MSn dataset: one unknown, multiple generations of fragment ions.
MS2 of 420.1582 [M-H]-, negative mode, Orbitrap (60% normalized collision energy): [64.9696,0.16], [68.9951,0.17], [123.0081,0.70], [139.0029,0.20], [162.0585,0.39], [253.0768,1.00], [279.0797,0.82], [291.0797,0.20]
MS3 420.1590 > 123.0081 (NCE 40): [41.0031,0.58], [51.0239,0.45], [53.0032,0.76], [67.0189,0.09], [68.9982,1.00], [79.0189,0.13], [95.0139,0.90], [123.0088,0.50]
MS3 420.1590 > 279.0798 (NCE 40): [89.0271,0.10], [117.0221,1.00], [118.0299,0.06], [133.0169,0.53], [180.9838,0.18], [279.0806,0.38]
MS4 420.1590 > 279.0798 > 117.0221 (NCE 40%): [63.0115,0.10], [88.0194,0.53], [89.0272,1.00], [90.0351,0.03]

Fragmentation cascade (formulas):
C20H26N3O5S- -(C7H11NO2)-> C13H15N2O3S-
1. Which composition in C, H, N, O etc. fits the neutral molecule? C20H27N3O5S
2. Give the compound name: N-(3-ETHYL-4-{4-METHOXY-3-[(4-METHYLPIPERIDIN-1-YL)SULFONYL]PHENYL}-1,2-OXAZOL-5-YL)ACETAMIDE
3. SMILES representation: c1cc(OC)c(S(=O)(=O)N2CCC(C)CC2)cc1-c1c(CC)noc1NC(C)=O
